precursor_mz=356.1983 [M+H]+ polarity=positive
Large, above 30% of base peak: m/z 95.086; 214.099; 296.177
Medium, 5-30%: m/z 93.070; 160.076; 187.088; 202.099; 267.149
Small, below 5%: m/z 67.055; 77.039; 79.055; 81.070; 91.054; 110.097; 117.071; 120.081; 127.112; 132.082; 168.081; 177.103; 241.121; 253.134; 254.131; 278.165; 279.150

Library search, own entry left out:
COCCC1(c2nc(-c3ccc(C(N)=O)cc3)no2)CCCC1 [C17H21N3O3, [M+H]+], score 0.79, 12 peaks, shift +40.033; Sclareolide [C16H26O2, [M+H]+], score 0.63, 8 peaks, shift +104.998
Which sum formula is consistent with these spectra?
C20H25N3O3
Which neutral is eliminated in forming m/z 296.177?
C2H4O2
Propose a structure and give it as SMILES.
COCCC1(c2nc(-c3cccc(N4CCCC4=O)c3)no2)CCCC1
Instrument:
Bruker timsTOF Pro 2
Energy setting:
40 eV
